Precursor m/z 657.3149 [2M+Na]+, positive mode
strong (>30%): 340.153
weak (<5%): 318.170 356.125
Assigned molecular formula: C18H23NO4. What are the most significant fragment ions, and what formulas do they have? 340.153 C18H23NNaO4+. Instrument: Bruker timsTOF Pro 2. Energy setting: stepped 20/40/60 eV. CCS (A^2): 242.5.
